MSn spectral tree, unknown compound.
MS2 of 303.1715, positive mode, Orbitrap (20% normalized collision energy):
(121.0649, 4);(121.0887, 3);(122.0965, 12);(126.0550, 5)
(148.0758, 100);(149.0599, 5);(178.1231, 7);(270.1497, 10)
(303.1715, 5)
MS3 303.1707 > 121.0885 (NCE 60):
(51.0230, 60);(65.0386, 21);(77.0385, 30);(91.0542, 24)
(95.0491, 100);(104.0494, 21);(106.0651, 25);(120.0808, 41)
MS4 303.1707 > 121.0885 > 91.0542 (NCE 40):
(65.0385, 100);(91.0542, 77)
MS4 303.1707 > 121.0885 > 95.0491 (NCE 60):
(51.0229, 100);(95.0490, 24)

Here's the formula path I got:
C17H23N2O3+ -(C9H12NO3)-> C8H11N+ -(CH4N)-> C7H7+
{"adduct": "[M+H]+", "formula": "C17H22N2O3", "np_class": "Polyketides / Linear polyketides / Open-chain polyketides", "smiles": "CC(C=CC(=O)NO)=CC(C)C(=O)c1ccc(N(C)C)cc1", "name": "trichostatin A"}
